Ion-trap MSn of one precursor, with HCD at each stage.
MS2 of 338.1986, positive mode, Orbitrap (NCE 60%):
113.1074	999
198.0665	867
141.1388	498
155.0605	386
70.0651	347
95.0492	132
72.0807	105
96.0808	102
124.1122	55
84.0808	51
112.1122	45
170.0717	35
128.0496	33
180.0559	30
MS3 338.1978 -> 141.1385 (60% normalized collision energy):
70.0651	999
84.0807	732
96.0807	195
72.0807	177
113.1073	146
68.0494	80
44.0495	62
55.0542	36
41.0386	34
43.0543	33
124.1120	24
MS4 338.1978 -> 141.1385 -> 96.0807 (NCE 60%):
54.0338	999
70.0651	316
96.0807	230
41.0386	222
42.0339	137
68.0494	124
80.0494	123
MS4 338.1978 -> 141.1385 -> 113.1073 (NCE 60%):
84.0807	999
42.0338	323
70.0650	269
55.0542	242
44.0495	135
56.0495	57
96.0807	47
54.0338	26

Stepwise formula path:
C19H24N5O+ -(C11H7N3O)-> C8H17N2+ -(C2H7N)-> C6H10N+
C19H24N5O+ -(C11H7N3O)-> C8H17N2+ -(C2H4)-> C6H13N2+
ADDUCT	[M+H]+
FORMULA	C19H23N5O
SMILES	O=C(Nc1ccc(-c2ccccc2)nn1)N1CCC(N2CCCC2)C1
